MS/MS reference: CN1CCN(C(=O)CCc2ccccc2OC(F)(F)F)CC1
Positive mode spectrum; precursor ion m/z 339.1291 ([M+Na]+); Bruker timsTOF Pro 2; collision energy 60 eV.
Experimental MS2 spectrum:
68.0496 27
83.0287 8
96.0552 25
108.0564 14
109.0452 39
110.0715 90
120.0564 22
122.0719 56
123.0671 100
136.0875 23
137.0828 93
151.0975 6
CCS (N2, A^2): 178.8
